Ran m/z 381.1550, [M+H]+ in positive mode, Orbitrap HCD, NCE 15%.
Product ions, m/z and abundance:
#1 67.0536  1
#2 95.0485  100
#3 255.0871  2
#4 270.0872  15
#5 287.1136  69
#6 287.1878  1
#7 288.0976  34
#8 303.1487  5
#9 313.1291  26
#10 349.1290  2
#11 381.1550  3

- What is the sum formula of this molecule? C20H20N4O4
- Predicted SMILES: COCCn1c(=O)c2cc(C(=O)NC(C)c3ccco3)nn2c2ccccc21
- Any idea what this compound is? N-[1-(FURAN-2-YL)ETHYL]-5-(2-METHOXYETHYL)-4-OXO-4H,5H-PYRAZOLO[1,5-A]QUINOXALINE-2-CARBOXAMIDE
